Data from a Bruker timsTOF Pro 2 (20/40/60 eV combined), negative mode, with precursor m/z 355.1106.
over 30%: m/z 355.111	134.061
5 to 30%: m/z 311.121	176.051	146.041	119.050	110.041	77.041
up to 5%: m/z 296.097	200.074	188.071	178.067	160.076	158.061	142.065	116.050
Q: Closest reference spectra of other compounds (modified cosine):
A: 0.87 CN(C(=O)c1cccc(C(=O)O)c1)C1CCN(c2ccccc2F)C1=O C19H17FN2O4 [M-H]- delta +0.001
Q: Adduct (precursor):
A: [M-H]-
Q: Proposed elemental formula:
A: C19H17FN2O4
Q: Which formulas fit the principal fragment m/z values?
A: 311.121 C18H16FN2O2-; 146.041 C9H5FN-; 134.061 C8H8NO-; 119.050 C8H7O-; 110.041 C6H5FN-
Q: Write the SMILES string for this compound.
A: CN(C(=O)c1ccc(C(=O)O)cc1)C1CCN(c2ccccc2F)C1=O
